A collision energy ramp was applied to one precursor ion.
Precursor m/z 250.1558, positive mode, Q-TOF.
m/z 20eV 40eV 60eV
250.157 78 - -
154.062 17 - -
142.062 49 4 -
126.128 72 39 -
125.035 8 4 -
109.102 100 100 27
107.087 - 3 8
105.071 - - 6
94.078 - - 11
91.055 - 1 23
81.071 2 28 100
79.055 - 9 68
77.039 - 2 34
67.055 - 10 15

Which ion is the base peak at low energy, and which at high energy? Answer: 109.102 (C8H13+) and 81.071 (C6H9+), respectively.
Q: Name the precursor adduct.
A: [M+H]+
Q: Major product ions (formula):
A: 154.062 C6H8N3O2+, 142.062 C5H8N3O2+, 126.128 C8H16N+, 109.102 C8H13+, 94.078 C7H10+, 91.055 C7H7+, 81.071 C6H9+, 79.055 C6H7+
Q: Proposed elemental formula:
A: C13H19N3O2
Q: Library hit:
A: 1-(3-methyl-1,2-oxazol-4-yl)-3-{spiro[2.5]octan-1-yl}urea
Q: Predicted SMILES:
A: Cc1nocc1NC(=O)NC1CC12CCCCC2
